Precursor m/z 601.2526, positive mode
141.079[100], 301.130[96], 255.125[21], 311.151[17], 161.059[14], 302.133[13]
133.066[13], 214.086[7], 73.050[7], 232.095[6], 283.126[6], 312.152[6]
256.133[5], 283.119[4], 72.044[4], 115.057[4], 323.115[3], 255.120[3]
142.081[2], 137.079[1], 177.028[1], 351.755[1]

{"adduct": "[2M+H]+", "formula": "C15H16N4O3", "smiles": "O=C(CCn1ccnn1)NC1CC(C(=O)O)c2ccccc21", "instrument": "Bruker timsTOF Pro 2", "collision_energy": "40 eV", "ccs": "283.1"}
